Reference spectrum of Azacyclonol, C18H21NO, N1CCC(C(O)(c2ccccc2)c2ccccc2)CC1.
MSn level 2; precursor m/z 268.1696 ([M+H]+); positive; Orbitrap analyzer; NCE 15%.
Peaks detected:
> 30 % at m/z 250.1591 [C18H20N+].
5–30 % at m/z 132.0808 [C9H10N+]	268.1698 [C18H22NO+].
≤ 5 % at m/z 56.0495 [C3H6N+]	143.0856 [C11H11+].
